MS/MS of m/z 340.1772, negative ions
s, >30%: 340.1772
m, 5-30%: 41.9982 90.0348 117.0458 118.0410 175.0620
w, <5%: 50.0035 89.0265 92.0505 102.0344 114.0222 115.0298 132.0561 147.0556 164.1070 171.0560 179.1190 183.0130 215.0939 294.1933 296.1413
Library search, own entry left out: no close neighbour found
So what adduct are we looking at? [M-H]-
Neutral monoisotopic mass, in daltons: 341.1852
Possible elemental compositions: C10H27N7O4S (-0.1 ppm), C17H27NO6 (+1.9 ppm), C18H23N5O2 (-2.0 ppm), C11H28FN7S2 (+3.8 ppm), C12H28ClN5O4 (+4.4 ppm); 17 CHNOPSFCl formulas within 5 ppm
What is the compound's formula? C18H23N5O2
Motif-indicating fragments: 41.9982 = cyanate
Give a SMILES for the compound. Cn1nnc2cc(C(=O)NC3CC(=O)N(C4CCCCC4)C3)ccc21
Which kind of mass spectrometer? Orbitrap ID-X, MSn scans merged into one pseudo-MS2
Which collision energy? merged NCE 20/40/45/60
